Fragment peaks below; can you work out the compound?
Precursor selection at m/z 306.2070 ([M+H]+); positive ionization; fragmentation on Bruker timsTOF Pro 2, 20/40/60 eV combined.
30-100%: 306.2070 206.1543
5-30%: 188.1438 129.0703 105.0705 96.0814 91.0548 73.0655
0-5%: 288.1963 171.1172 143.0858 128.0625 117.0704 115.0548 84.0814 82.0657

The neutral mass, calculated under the [M+H]+ assumption, is 306.2070 - 1.0073 = 305.1997 Da.
Formula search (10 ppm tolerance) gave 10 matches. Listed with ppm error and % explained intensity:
C18H27NO3 +2.1 ppm, 100%
C12H28N5O2P +5.4 ppm, 79%
C16H24FN5 -6.1 ppm, 93%
C11H24FN7O2 +7.1 ppm, 79%
Flag: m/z 73.0655 has no C16H24FN5-derived formula; C18H27NO3 gives C4H9O+.
Best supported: C18H27NO3, mass error +2.1 ppm, RDBE 6.
Assigned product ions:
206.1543 C13H20NO+, loss of C5H8O2
188.1438 C13H18N+, loss of C5H10O3
129.0703 C10H9+, loss of C8H19NO3
105.0705 C8H9+, loss of C10H19NO3
96.0814 C6H10N+, loss of C12H18O3
91.0548 C7H7+, loss of C11H21NO3; benzyl/tropylium
73.0655 C4H9O+, loss of C14H19NO2
Q: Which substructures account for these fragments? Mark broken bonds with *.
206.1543 *N1CCCC(CO)(Cc2ccccc2)C1
188.1438 *CC1(Cc2ccccc2)CCCN(*)C1
91.0548 *Cc1ccccc1
73.0655 *C(C)(C)CO
The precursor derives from 1-[3-benzyl-3-(hydroxymethyl)piperidin-1-yl]-3-hydroxy-2,2-dimethylpropan-1-one (C18H27NO3), SMILES CC(C)(CO)C(=O)N1CCCC(CO)(Cc2ccccc2)C1.
